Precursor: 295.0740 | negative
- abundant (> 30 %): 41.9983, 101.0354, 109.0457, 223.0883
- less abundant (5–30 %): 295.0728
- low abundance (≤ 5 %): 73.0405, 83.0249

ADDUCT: [M+Cl]-
CANDIDATE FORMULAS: C15H16O4 (-1.0 ppm), C8H16N6O2S (-3.6 ppm), C16H17FS (+4.2 ppm); 11 CHNOPSFCl formulas within 5 ppm
FORMULA: C15H16O4
PRECURSOR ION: C15H16ClO4-
NAME: Linderane
SMILES: CC1=CCCC23OC2C(OC3=O)c2c(C)coc2C1
REPORTED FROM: Lindera pulcherrima, Lindera aggregata, Neolitsea aciculata, Neolitsea parvigemma, among others
INSTRUMENT: Orbitrap ID-X, MSn scans merged into one pseudo-MS2
COLLISION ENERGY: merged NCE 15/20/40/60
